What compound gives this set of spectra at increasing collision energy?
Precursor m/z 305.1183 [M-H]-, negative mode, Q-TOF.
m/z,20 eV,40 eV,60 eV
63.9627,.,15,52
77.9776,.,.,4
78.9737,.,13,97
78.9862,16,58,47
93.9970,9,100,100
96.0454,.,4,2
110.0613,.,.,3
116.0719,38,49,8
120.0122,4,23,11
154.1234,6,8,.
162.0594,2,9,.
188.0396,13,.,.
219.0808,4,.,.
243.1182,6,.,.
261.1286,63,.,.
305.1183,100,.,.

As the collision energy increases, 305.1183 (C12H21N2O5S-) gives way to 93.9970 (CH4NO2S-) as the dominant ion.
Question: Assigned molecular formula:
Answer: C12H22N2O5S
Question: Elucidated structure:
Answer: CC(C)N(CC(=O)O)C(=O)C1CCN(S(C)(=O)=O)CC1
